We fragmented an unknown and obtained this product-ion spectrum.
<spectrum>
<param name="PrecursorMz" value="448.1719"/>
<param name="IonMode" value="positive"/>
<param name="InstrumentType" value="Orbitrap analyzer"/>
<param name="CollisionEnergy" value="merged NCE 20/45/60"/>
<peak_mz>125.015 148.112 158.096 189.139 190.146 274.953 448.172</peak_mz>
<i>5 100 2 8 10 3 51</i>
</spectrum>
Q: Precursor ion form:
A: [M+H]+
Q: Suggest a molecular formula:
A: C22H29N3O3S2
Q: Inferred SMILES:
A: CCC(=O)N1CCc2sc(S(=O)(=O)N3CCN(c4cc(C)ccc4C)CC3)cc2C1
Q: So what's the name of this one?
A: 1-(2-{[4-(2,5-DIMETHYLPHENYL)PIPERAZIN-1-YL]SULFONYL}-4H,5H,6H,7H-THIENO[3,2-C]PYRIDIN-5-YL)PROPAN-1-ONE
